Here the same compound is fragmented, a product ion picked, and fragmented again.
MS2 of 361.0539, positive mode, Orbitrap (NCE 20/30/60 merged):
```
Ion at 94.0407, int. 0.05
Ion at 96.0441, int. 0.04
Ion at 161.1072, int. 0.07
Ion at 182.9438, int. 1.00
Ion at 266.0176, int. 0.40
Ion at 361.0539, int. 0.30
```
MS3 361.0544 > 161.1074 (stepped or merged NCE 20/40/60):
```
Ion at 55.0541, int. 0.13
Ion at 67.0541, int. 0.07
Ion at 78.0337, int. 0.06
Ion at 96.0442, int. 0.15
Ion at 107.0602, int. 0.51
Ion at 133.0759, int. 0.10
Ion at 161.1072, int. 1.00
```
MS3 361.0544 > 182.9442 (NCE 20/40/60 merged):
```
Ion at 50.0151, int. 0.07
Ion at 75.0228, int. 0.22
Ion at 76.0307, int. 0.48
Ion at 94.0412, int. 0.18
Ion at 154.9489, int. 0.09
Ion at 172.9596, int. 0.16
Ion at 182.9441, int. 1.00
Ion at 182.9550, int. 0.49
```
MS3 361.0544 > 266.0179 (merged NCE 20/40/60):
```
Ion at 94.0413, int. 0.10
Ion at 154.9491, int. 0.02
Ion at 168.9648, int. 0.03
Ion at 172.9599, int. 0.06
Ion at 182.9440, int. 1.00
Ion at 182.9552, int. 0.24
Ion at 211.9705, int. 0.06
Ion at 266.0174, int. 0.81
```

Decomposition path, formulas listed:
C17H18BrN2O2+ -(C7H5BrO2)-> C10H13N2+
C17H18BrN2O2+ -(C10H14N2O)-> C7H4BrO+
C17H18BrN2O2+ -(C5H5NO)-> C12H13BrNO+
1. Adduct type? [M+H]+
2. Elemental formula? C17H17BrN2O2
3. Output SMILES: O=C(c1ccccc1Br)N1CCC(COc2ccccn2)C1
